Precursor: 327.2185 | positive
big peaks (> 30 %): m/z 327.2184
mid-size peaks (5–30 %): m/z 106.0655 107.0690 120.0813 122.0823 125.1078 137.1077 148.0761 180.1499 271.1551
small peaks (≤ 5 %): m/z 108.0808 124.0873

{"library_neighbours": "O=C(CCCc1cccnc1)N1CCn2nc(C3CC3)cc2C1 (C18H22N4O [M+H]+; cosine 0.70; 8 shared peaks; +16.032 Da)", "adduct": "[M+H]+", "formula": "C19H26N4O", "fragments": "271.1551 C15H19N4O+, 180.1499 C10H18N3+, 148.0761 C9H10NO+, 137.1077 C8H13N2+, 120.0813 C8H10N+", "neutral_losses": "C4H8 (butene) to 271.1551", "name": "1-{2-tert-butyl-4H,5H,6H,7H-pyrazolo[1,5-a]pyrazin-5-yl}-3-(5-methylpyridin-3-yl)propan-1-one", "smiles": "O=C(CCc1cncc(C)c1)N1CCn2nc(C(C)(C)C)cc2C1", "instrument": "Bruker timsTOF Pro 2", "collision_energy": "20/40/60 eV combined", "ccs": "177.2"}
